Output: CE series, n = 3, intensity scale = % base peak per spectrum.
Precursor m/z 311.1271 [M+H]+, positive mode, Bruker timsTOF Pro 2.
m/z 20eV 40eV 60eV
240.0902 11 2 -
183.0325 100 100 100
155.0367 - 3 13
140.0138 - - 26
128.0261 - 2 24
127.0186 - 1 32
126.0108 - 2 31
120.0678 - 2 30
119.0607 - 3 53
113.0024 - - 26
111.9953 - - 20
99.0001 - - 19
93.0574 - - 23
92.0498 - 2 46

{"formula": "C14H19ClN4O2", "smiles": "CC1C(=O)NCCCN1C(=O)c1cnc(N(C)C)c(Cl)c1"}
